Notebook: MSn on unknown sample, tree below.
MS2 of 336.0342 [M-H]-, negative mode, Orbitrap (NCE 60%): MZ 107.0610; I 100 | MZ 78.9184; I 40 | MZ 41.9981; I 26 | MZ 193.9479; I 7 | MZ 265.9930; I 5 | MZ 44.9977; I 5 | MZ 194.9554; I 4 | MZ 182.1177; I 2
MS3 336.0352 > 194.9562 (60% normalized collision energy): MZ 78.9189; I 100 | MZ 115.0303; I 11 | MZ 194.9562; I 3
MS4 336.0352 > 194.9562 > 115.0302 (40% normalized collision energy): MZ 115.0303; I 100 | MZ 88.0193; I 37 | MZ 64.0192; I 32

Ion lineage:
C14H15BrN3O2- -(C7H11NO2)-> C7H4BrN2- -(BrH)-> C7H3N2-
Based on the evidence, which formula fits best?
C14H16BrN3O2
Structure, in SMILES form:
CN(CC1(O)CCC1)C(=O)c1cc(Br)cc2[nH]cnc12
What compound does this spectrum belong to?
6-bromo-N-[(1-hydroxycyclobutyl)methyl]-N-methyl-1H-1,3-benzodiazole-4-carboxamide
